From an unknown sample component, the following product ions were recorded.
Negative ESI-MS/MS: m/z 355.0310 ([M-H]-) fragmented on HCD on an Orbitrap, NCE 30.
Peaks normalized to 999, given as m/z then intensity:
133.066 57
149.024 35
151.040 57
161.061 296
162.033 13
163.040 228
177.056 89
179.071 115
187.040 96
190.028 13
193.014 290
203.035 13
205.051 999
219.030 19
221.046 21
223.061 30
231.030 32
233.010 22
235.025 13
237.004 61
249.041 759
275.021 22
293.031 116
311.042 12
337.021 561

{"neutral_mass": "356.0380", "fragments": "337.021 C14H9O10-, 293.031 C13H9O8-, 249.041 C12H9O6-, 237.004 C10H5O7-, 193.014 C9H5O5-, 163.040 C9H7O3-, 151.040 C8H7O3-, 149.024 C8H5O3-", "formula": "C14H12O11", "rdbe": "9", "class": "Benzene and substituted derivatives", "groups": "carboxylic acid; lactone; phenol; benzene ring", "name": "(2R)-2-[(3S)-3-carboxy-5,6,7-trihydroxy-1-oxo-3,4-dihydro-1H-2-benzopyran-4-yl]butanedioic acid", "smiles": "Oc1c(O)cc2c(c1O)C(C(CC(=O)O)C(=O)O)C(C(=O)O)OC2=O"}
